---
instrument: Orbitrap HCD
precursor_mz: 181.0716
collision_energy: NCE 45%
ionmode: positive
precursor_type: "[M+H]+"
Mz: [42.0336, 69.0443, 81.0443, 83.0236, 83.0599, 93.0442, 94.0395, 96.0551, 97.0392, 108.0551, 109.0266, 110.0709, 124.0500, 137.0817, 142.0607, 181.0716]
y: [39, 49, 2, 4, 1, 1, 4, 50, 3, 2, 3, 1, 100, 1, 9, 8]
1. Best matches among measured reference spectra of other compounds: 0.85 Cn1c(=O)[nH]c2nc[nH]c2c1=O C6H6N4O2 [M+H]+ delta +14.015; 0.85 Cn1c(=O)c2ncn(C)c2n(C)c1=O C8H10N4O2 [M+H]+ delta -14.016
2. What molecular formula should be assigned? C7H8N4O2
3. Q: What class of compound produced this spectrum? Organoheterocyclic compounds > Imidazopyrimidines > Purines and purine derivatives
4. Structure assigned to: theophylline
5. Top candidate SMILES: Cn1c(=O)c2[nH]cnc2n(C)c1=O
